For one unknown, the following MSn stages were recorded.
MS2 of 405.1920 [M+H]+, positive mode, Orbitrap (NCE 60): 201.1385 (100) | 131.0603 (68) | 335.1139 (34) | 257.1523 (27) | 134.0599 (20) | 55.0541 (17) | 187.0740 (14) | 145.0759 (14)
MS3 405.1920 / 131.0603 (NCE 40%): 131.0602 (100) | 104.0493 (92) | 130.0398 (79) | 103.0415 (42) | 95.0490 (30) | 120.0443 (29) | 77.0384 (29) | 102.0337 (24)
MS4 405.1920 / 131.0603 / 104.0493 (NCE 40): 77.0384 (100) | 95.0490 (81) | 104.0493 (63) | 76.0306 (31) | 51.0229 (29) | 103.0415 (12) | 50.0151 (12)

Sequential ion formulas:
C23H25N4O3+, minus C15H18N2O3 gives C8H7N2+, minus CHN gives C7H6N+
formula: C23H24N4O3
smiles: CC1CCN(c2ccc(-c3noc(CN4C(=O)COc5ccccc54)n3)cc2)CC1
name: 4-({3-[4-(4-METHYLPIPERIDIN-1-YL)PHENYL]-1,2,4-OXADIAZOL-5-YL}METHYL)-3,4-DIHYDRO-2H-1,4-BENZOXAZIN-3-ONE
